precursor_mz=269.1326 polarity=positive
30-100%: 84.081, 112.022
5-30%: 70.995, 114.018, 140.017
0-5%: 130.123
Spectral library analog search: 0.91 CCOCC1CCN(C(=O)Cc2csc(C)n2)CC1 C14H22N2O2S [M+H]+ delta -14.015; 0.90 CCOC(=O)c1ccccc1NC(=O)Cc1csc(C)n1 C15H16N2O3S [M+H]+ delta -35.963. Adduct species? [M+H]+. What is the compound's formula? C13H20N2O2S. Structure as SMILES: CCOC1CCN(C(=O)Cc2csc(C)n2)CC1. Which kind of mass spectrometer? Bruker timsTOF Pro 2. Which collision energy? 40 eV. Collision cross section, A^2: 163.7.
